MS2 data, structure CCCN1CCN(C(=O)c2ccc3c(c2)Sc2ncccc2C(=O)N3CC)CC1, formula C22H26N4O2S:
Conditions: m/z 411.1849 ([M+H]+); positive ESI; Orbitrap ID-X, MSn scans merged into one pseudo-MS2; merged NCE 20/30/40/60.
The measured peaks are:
283.0537 = 1000, 411.1849 = 603, 227.0273 = 355, 212.0167 = 197, 172.0215 = 174, 183.0552 = 130, 184.0215 = 111, 255.0584 = 111
